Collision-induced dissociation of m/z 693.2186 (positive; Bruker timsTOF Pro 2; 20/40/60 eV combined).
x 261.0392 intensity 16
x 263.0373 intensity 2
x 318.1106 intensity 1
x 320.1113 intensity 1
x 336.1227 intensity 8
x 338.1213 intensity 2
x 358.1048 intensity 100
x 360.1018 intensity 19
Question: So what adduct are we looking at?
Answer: [2M+Na]+
Question: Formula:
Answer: C15H18ClN5O2
